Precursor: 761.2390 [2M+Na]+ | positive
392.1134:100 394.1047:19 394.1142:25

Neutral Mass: 369.1244
Formula: C20H20ClN3O2
Instrument: Bruker timsTOF Pro 2
Collision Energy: 60 eV
Ccs: 267.9
